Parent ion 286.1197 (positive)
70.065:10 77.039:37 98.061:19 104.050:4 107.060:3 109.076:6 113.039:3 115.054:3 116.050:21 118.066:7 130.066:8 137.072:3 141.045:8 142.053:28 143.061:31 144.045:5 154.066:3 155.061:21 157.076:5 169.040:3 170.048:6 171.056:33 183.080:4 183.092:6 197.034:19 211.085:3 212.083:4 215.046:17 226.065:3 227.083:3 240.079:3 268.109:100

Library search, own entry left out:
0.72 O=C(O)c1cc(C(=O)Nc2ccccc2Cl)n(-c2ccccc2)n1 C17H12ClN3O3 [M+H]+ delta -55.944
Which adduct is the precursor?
[M+H]+
Neutral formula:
C15H15N3O3
Number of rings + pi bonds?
10
In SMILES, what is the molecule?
C1CC1N(C)C(=O)c1cc(C(=O)O)nn1-c1ccccc1
Putative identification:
5-[cyclopropyl(methyl)carbamoyl]-1-phenyl-1H-pyrazole-3-carboxylic acid
Which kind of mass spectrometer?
Bruker timsTOF Pro 2
CE:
40 eV
Collision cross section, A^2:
164.8
